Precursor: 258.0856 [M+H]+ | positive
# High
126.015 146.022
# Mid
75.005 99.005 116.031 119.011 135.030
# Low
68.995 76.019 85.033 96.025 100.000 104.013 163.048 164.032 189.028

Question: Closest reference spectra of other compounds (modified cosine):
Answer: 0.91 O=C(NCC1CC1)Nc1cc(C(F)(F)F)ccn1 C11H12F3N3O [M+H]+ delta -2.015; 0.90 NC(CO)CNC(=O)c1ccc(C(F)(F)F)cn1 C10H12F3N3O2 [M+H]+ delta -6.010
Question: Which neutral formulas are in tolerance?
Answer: C11H10F3N3O (+2.8 ppm), C10H21Cl2NS (+4.5 ppm), C11H13F2N3S (-5.8 ppm); 21 CHNOPSFCl formulas within 10 ppm
Question: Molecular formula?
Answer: C11H10F3N3O
Question: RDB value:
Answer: 7
Question: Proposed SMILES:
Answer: CC(C)(C#N)C(=O)Nc1cc(C(F)(F)F)ccn1
Question: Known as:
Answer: 2-cyano-2,2-dimethyl-N-[4-(trifluoromethyl)pyridin-2-yl]acetamide
Question: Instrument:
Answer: Bruker timsTOF Pro 2
Question: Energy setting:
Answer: 60 eV
Question: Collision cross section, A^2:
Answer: 156.7
